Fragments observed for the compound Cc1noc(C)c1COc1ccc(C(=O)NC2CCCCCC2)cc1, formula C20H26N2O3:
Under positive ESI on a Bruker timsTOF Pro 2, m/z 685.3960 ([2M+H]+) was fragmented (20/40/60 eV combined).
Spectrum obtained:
# strong [> 30 %]
234.1495; 343.2024
# medium [5–30 %]
138.0561
# weak [≤ 5 %]
121.0290
Collision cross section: 262.0
